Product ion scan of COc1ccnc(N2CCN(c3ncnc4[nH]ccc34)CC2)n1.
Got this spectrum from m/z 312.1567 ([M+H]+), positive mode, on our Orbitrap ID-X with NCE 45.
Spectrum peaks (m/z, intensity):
95.0600[4]
152.0814[43] <C7H10N3O+>
161.0818[100] <C8H9N4+>
178.0972[29] <C9H12N3O+>
187.0976[10] <C10H11N4+>
312.1568[2] <C15H18N7O+>
